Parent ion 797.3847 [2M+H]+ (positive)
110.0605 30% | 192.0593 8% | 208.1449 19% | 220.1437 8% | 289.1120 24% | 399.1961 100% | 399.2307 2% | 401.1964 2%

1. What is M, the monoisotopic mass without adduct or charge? 398.1889
2. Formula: C20H26N6OS
3. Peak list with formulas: 399.1961 C20H27N6OS+; 289.1120 C14H17N4OS+; 220.1437 C12H18N3O+; 208.1449 C11H18N3O+; 192.0593 C9H10N3S+; 110.0605 C6H8NO+
4. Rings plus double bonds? 11
5. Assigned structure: CCc1cc2c(NCC3CC(=O)N(C)C3c3c(C)nn(C)c3C)ncnc2s1
6. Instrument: Bruker timsTOF Pro 2
7. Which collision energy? 20/40/60 eV combined
8. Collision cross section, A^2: 284.4
